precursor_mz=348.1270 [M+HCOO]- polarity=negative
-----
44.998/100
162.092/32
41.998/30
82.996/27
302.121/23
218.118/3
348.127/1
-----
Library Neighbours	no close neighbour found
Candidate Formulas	C7H19F2N7O2S (-0.3 ppm), C17H21NO2S (-1.7 ppm), C9H23ClFN5OS (-2.6 ppm), C12H21F4NOS (+2.6 ppm), C12H24F3NS2 (-4.7 ppm); 16 CHNOPSFCl formulas within 5 ppm
Formula	C17H21NO2S
Precursor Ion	C18H22NO4S-
Fragments	162.092 C10H12NO-; 82.996 C4H3S-; 41.998 CNO-
Smiles	CCC(C(=O)NCCC(O)c1cccs1)c1ccccc1
Instrument	Orbitrap ID-X, MSn scans merged into one pseudo-MS2
Collision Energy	merged NCE 15/20/40/60
